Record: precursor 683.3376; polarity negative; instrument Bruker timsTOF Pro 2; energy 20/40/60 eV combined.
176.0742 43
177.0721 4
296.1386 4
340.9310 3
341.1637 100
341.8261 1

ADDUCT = [2M-H]-
NEUTRAL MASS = 342.1726
FORMULA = C15H26N4O3S
PRECURSOR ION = C30H51N8O6S2-
RDBE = 5
SMILES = CC(C)(C)n1cc(NC(=O)N2CCC(C)(C)S(=O)(=O)CC2)cn1
NAME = N-(1-tert-butyl-1H-pyrazol-4-yl)-7,7-dimethyl-1,1-dioxo-1lambda6,4-thiazepane-4-carboxamide
